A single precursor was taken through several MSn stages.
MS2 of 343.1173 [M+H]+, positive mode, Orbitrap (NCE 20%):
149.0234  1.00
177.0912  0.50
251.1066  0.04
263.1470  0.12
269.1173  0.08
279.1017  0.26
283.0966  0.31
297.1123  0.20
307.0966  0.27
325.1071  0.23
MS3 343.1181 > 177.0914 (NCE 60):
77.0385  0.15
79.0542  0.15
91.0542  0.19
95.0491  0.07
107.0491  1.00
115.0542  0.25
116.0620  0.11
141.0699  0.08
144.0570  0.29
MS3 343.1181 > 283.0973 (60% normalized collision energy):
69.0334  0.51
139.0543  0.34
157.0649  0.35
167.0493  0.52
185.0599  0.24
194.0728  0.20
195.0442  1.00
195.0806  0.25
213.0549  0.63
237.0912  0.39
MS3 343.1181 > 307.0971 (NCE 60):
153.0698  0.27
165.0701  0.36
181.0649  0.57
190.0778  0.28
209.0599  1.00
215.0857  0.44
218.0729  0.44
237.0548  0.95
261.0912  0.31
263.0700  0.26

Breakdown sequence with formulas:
C19H19O6+ -(C8H6O4)-> C11H13O2+
C19H19O6+ -(C2H4O2)-> C17H15O4+
C19H19O6+ -(H4O2)-> C19H15O4+
Q: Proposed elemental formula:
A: C19H18O6
Q: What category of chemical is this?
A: Benzenoids > Tetralins
Q: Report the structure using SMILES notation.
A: CC1CC(=O)C2=C(C1)C1OC1C1(O)C2C(=O)c2cccc(O)c2C1O
